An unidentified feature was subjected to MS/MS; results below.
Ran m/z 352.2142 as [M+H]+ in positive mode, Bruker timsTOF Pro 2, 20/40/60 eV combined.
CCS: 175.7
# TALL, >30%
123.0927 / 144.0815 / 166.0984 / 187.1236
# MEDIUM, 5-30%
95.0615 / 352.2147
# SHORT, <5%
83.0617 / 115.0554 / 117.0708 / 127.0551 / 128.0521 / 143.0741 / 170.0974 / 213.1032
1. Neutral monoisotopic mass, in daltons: 351.2059
2. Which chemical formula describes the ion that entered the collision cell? C20H26N5O+
3. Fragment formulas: 213.1032 C13H13N2O+, 187.1236 C12H15N2+, 170.0974 C12H12N+, 166.0984 C8H12N3O+, 144.0815 C10H10N+, 143.0741 C10H9N+, 123.0927 C7H11N2+, 95.0615 C5H7N2+
4. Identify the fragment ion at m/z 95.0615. C5H7N2+
5. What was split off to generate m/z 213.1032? C7H13N3
6. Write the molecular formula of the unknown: C20H25N5O
7. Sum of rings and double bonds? 11
8. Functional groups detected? urea; benzene ring; indole; pyrazole
9. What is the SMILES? Cc1cc(CC(C)NC(=O)N2CCCn3c(cc4ccccc43)C2)n[nH]1
